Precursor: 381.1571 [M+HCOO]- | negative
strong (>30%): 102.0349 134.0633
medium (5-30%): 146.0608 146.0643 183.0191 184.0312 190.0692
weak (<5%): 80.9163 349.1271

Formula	C19H20N4O2
Groups	amide; nitrile; urea; benzene ring
Smiles	CN(Cc1cccc(C#N)c1)C(=O)NCCc1cccc(C(N)=O)c1
Instrument	Bruker timsTOF Pro 2
Collision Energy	60 eV
Ccs	185.8
